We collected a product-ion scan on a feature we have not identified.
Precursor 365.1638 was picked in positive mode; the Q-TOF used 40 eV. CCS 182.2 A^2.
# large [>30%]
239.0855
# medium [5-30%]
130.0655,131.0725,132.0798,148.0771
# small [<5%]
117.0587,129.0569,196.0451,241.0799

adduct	[M+H]+
precursor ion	C17H25N4O3S+
formula	C17H24N4O3S
smiles	n1c(CCCC)noc1CN1CCc2ccc(S(=O)(=O)NCC)cc21
